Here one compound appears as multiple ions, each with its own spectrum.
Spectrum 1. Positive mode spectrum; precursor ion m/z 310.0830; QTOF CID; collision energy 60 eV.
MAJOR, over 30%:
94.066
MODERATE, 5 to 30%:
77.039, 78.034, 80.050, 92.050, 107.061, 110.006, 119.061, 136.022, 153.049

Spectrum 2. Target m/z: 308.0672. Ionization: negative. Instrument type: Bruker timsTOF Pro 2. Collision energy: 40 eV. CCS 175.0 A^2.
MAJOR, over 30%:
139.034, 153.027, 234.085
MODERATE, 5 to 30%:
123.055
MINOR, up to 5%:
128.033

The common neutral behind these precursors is 309.0757 from 310.0830 as [M+H]+, 309.0745 from 308.0672 as [M-H]-.
Q: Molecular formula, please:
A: C14H13F2N3OS
Q: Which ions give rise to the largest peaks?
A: from the [M-H]- precursor, 139.034 C6H7N2S-
Q: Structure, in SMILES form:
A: Cc1cc(C)nc(SCC(=O)Nc2ccc(F)c(F)c2)n1
Q: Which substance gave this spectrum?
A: N-(3,4-difluorophenyl)-2-[(4,6-dimethylpyrimidin-2-yl)sulfanyl]acetamide
